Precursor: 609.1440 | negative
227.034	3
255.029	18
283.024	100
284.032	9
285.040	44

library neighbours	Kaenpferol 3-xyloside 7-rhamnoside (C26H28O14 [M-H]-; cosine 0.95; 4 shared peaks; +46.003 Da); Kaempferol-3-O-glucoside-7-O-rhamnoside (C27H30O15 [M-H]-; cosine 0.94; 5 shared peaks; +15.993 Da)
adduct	[M-H]-
candidate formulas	C25H28F5N2O8P (+1.5 ppm), C18H27ClF4N8O9 (-2.1 ppm), C27H30O16 (-3.5 ppm), C34H30Cl2F2O4 (+3.9 ppm); 507 CHNOPSFCl formulas within 5 ppm
formula	C27H30O16
fragments	285.040 C15H9O6-; 284.032 C15H8O6-; 283.024 C15H7O6-; 255.029 C14H7O5-
rdbe	13
class	Phenylpropanoids and polyketides / Flavonoids
np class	Shikimates and Phenylpropanoids > Flavonoids
smiles	O=c1c(OC2OC(CO)C(O)C(O)C2O)c(-c2ccc(O)cc2)oc2cc(OC3OC(CO)C(O)C(O)C3O)cc(O)c12
name	Kaempferol 3,7-diglucoside
reported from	Vicia faba, Trigonella foenum-graecum, Wisteria floribunda, Vicia sepium and 10 more
instrument	Orbitrap ID-X
collision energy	60% (normalized)
